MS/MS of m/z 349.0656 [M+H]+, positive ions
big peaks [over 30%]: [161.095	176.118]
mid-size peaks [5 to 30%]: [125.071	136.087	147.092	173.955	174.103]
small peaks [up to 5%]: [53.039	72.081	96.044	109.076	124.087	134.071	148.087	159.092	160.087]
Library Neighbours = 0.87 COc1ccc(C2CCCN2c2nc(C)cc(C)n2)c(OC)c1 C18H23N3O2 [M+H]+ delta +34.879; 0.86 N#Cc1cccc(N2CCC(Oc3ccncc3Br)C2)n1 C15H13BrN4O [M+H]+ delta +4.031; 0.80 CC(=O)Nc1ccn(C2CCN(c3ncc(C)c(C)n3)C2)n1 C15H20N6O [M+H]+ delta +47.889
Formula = C15H17BrN4O
Precursor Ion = C15H18BrN4O+
Smiles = c1(OC2CCN(c3ncc(CC)cn3)C2)ccncc1Br
Instrument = Orbitrap ID-X
Collision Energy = NCE 60
